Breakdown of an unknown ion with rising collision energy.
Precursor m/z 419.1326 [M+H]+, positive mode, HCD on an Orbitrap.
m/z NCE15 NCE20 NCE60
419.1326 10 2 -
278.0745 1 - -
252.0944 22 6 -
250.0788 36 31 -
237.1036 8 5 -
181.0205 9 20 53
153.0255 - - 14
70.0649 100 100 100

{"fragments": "252.0944 C12H12F2N3O+; 250.0788 C12H10F2N3O+; 181.0205 C8H3F2N2O+; 153.0255 C7H3F2N2+; 70.0649 C4H8N+", "formula": "C20H17F3N4O3", "smiles": "COc1ccc(NC(=O)N2CCCC2c2nc(-c3ccc(F)cc3F)no2)cc1F"}
